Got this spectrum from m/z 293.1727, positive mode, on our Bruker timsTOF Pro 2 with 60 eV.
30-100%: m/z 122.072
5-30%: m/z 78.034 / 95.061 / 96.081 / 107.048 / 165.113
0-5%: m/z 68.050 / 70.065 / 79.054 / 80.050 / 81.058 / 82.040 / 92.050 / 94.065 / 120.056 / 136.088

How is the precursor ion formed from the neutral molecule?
[M+H]+
Neutral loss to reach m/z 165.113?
C5H8N2O2
Which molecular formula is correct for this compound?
C13H20N6O2
RDBE:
7
Functional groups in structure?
amide, lactam, tertiary amine, piperidine, piperazine
Assigned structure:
C1(c2nnc[nH]2)CCN(CC(=O)N2CCNC(=O)C2)CC1
